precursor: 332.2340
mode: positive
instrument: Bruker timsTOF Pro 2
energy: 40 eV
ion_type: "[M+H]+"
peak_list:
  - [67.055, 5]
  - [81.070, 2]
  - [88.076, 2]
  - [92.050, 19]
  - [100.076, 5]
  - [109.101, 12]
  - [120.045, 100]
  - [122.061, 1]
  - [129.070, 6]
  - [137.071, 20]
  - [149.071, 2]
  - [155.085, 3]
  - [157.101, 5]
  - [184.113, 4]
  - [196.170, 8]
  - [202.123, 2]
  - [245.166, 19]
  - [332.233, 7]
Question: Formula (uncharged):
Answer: C19H29N3O2
Question: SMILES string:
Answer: Cc1ncccc1C(=O)NCC1(CN2CCOCC2)CCCCC1
